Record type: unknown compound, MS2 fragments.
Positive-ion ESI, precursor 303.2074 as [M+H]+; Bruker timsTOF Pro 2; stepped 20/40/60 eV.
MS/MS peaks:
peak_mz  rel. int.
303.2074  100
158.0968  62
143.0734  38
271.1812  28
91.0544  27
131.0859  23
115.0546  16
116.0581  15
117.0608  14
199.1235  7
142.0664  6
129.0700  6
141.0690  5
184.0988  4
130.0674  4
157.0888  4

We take [M+H]+, so the intact neutral weighs 303.2074 - 1.0073 = 302.2001 Da.
11 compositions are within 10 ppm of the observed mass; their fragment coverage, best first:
C18H26N2O2 +2.3 ppm, 87%
C8H24F2N8O2 +3.6 ppm, 40%
C11H23FN8O +7.4 ppm, 32%
The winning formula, C18H26N2O2, shows a +2.3 ppm deviation and RDBE 7.
Which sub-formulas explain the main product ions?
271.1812 C17H23N2O+, loss of methanol (CH4O)
199.1235 C13H15N2+, loss of C5H12O2
158.0968 C11H12N+, loss of C7H15NO2
143.0734 C10H9N+, loss of C8H18NO2
142.0664 C10H8N+, loss of C8H19NO2
131.0859 C10H11+, loss of C8H16N2O2
129.0700 C10H9+, loss of C8H18N2O2
115.0546 C9H7+, loss of C9H20N2O2
91.0544 C7H7+, loss of C11H20N2O2; benzyl/tropylium
Substructures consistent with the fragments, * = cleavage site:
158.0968 *Cc1ccccc1C(C)(C)C#N
143.0734 *c1ccccc1C(C)(C)C#N
142.0664 *c1ccccc1C(C)(C)C#N
131.0859 *Cc1ccccc1C(*)(C)C
Structure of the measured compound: 2-(2-{[(2S,4S)-4-methoxy-2-(methoxymethyl)pyrrolidin-1-yl]methyl}phenyl)-2-methylpropanenitrile, C18H26N2O2, COCC1CC(OC)CN1Cc1ccccc1C(C)(C)C#N.
